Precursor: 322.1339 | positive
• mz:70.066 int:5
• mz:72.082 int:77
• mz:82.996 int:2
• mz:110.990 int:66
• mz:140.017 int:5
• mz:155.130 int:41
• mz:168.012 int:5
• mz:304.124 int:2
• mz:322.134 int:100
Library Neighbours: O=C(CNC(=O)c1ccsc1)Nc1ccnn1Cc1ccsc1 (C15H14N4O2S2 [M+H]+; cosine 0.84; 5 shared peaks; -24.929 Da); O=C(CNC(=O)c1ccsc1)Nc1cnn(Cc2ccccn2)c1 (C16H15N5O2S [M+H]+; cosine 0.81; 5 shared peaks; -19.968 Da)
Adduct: [M+H]+
Neutral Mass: 321.1259
Formula: C14H19N5O2S
Fragments: 155.130 C7H15N4+; 110.990 C5H3OS+; 72.082 C4H10N+
Smiles: CN(C)CCn1ccc(NC(=O)CNC(=O)c2cccs2)n1
Instrument: Bruker timsTOF Pro 2
Collision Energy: 20/40/60 eV combined
Ccs: 177.5
